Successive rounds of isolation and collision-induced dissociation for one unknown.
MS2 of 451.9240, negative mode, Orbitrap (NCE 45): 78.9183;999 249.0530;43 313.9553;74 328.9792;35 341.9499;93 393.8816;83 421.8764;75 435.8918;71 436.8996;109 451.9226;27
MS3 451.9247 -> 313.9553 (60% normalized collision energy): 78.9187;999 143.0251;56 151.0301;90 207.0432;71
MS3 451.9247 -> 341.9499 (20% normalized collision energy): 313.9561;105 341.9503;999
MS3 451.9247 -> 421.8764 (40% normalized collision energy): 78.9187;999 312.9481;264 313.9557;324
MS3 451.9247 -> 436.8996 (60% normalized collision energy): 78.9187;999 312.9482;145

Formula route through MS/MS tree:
C16H12Br2N3O3- -(C2H6)-> C14H6Br2N3O3-
C16H12Br2N3O3- -(CH3)-> C15H9Br2N3O3-
adduct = [M-H]-
formula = C16H13Br2N3O3
name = WHI-P97
smiles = COc1cc2ncnc(Nc3cc(Br)c(O)c(Br)c3)c2cc1OC
